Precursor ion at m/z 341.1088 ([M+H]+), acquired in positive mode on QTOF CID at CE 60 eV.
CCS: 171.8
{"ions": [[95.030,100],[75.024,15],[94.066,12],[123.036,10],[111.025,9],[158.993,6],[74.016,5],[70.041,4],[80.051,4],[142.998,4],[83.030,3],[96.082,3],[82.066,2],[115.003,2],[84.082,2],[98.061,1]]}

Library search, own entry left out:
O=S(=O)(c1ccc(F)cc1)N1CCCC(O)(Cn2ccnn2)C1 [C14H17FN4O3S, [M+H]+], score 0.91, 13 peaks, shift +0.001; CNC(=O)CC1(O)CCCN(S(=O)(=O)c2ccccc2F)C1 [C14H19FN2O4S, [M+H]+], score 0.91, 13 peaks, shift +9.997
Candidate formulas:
C16H21ClN2O2S (+0.9 ppm), C14H17FN4O3S (+2.9 ppm), C11H22Cl2N6S (+3.4 ppm), C14H12N8O3 (-5.0 ppm); 88 CHNOPSFCl formulas within 10 ppm
What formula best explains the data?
C14H17FN4O3S
What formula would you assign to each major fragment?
158.993 C6H4FO2S+, 95.030 C6H4F+, 94.066 C6H8N+
Proposed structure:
O=S(=O)(c1ccccc1F)N1CCCC(O)(Cn2ccnn2)C1
